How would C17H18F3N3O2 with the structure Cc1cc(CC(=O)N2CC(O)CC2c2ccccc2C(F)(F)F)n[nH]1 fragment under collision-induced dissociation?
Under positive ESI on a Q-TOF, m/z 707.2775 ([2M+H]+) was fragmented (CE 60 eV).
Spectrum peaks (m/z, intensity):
Intense (above 30% of base peak): 95.0613 123.0561 232.0949 [C11H13F3NO+]. Moderate (5-30%): 192.0824 [C11H11FNO+] 194.0781 [C11H10F2N+] 279.0936 299.0989 [C17H13F2N2O+] 319.1058 [C17H14F3N2O+] 334.1362 [C17H18F2N3O2+]. Faint (below 5%): 164.0833 174.0726 271.1040 276.1133.
